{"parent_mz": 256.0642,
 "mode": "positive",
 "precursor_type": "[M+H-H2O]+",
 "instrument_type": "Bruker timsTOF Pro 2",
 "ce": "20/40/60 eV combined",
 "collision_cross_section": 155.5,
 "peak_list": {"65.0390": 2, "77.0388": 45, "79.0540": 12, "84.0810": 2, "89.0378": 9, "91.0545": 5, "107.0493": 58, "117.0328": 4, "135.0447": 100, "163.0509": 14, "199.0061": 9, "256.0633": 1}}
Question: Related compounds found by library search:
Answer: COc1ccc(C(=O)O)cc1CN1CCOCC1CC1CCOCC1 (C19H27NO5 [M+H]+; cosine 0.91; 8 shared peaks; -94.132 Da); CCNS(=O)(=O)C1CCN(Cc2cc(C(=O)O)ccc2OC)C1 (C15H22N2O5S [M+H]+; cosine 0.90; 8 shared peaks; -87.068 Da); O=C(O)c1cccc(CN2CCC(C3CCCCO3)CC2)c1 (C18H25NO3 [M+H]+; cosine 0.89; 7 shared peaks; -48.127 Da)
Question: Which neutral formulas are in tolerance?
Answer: C11H15NO5S (+1.4 ppm), C14H12ClN3O (+2.2 ppm), C8H16FNO6S (-2.7 ppm), C7H6F3N9 (-8.6 ppm), C15H7N5O (+8.9 ppm); 31 CHNOPSFCl formulas within 10 ppm
Question: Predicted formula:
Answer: C11H15NO5S
Question: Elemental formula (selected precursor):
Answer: C11H14NO4S+
Question: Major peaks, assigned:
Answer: 199.0061 C8H7O4S+; 135.0447 C8H7O2+; 117.0328 C8H5O+; 107.0493 C7H7O+; 91.0545 C7H7+; 89.0378 C7H5+; 79.0540 C6H7+; 77.0388 C6H5+
Question: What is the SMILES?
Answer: Cc1ccc(C(=O)O)cc1S(=O)(=O)NCC(C)O
Question: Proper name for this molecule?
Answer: 3-[(2-hydroxypropyl)sulfamoyl]-4-methylbenzoic acid
